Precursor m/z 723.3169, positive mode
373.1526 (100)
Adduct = [2M+Na]+
Formula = C21H22N2O3
Instrument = Bruker timsTOF Pro 2
Collision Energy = 20 eV
Ccs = 274.8
